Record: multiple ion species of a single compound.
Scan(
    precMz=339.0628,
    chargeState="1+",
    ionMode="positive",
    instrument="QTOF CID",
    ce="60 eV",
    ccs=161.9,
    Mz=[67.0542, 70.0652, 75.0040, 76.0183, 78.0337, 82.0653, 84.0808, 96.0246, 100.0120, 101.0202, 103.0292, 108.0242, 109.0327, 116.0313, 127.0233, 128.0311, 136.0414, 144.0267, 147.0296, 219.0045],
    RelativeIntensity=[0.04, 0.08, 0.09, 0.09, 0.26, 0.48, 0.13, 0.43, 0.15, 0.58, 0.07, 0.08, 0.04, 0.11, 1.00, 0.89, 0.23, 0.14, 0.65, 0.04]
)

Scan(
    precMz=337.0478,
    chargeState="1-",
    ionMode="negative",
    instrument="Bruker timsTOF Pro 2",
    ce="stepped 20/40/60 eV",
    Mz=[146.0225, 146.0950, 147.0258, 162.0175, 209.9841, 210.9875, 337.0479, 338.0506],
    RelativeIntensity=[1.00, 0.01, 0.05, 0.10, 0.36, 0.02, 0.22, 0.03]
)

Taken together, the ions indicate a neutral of 338.0555 from 339.0628 as [M+H]+, 338.0551 from 337.0478 as [M-H]-.
Assigned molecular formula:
C12H13F3N2O4S
Product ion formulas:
from the [M+H]+ precursor, 128.0311 C6H4F2N+; 84.0808 C5H10N+; 82.0653 C5H8N+; 78.0337 C5H4N+; 76.0183 C5H2N+
Proposed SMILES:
O=C(O)C1CCCCN1S(=O)(=O)c1cccnc1C(F)(F)F
Known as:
1-{[2-(trifluoromethyl)pyridin-3-yl]sulfonyl}piperidine-2-carboxylic acid
